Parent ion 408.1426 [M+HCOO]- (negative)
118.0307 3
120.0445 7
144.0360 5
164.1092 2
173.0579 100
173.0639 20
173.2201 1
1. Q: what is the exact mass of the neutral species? 363.1446
2. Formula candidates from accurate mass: C20H20F3NO2 (-0.6 ppm), C10H21F4N7OS (-5.6 ppm), C13H23FN5O4P (-7.6 ppm); 79 CHNOPSFCl formulas within 10 ppm
3. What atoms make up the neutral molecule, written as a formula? C20H20F3NO2
4. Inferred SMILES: CC1COc2ccccc2C1NC(=O)Cc1cccc(CC(F)(F)F)c1
5. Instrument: Bruker timsTOF Pro 2
6. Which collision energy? 60 eV
7. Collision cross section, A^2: 191.6
